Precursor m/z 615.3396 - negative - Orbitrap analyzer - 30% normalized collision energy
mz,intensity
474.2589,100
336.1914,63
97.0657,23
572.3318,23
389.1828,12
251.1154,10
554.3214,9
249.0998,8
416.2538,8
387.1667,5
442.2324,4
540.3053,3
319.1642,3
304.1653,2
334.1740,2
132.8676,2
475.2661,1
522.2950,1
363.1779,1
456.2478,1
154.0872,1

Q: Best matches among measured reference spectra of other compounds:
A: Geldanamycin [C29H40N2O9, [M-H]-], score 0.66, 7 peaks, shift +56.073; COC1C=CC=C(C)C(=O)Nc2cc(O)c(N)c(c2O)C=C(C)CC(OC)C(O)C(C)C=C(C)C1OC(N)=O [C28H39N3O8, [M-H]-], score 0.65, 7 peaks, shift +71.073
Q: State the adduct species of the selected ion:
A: [M-H]-
Q: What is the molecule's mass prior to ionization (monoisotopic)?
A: 616.3472
Q: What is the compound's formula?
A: C32H48N4O8
Q: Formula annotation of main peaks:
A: 572.3318 C31H46N3O7-; 554.3214 C31H44N3O6-; 540.3053 C30H42N3O6-
